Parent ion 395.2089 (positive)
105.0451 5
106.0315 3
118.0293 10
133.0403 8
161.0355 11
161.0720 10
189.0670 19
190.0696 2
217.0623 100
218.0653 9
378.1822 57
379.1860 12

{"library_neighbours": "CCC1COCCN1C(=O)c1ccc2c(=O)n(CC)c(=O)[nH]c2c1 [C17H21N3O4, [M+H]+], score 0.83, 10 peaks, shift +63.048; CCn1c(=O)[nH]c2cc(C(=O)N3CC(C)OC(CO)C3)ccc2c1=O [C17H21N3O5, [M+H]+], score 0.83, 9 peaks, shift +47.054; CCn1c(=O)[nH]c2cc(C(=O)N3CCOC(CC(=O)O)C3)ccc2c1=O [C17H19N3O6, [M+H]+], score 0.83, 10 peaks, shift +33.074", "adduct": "[M+H]+", "formula": "C22H26N4O3", "neutral_losses": "H3N (ammonia) to 378.1822", "groups": "amide; primary amine; benzene ring; pyrimidine", "smiles": "CCn1c(=O)[nH]c2cc(C(=O)NCC(N)c3ccc(C(C)C)cc3)ccc2c1=O", "instrument": "Bruker timsTOF Pro 2", "collision_energy": "stepped 20/40/60 eV", "ccs": "213.7"}
